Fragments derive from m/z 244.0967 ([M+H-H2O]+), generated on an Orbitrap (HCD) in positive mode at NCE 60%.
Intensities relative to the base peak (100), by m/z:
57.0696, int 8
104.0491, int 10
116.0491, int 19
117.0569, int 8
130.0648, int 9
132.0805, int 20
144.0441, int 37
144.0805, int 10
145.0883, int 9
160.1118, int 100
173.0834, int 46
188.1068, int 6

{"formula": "C14H15NO4", "smiles": "CCN(CC)c1ccc2cc(C(=O)O)c(=O)oc2c1"}
